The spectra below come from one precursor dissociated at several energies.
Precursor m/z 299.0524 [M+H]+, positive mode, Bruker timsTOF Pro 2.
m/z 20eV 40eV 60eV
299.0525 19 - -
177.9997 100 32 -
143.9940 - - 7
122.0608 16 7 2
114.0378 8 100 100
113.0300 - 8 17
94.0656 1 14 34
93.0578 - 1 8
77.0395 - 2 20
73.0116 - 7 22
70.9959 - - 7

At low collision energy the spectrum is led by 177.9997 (C5H8NO2S2+); at high energy, 114.0378 (C5H8NS+) takes over.
Question: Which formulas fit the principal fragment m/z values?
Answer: 177.9997 C5H8NO2S2+, 122.0608 C7H8NO+, 114.0378 C5H8NS+, 113.0300 C5H7NS+, 94.0656 C6H8N+, 77.0395 C6H5+
Question: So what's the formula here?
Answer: C12H14N2O3S2
Question: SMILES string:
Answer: Cc1cccc(O)c1NS(=O)(=O)c1sc(C)nc1C
